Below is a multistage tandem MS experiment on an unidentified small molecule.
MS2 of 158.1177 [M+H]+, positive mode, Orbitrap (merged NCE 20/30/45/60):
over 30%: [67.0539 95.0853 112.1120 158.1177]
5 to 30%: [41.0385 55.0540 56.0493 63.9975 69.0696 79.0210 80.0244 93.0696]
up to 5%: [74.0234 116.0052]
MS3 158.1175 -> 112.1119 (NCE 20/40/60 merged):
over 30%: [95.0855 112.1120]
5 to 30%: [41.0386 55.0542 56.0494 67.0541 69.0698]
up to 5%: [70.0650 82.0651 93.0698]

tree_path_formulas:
C8H16NO2+ -(CH2O2)-> C7H14N+
Based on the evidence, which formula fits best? C8H15NO2
Proposed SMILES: CC1CCC(C(=O)O)NC1C
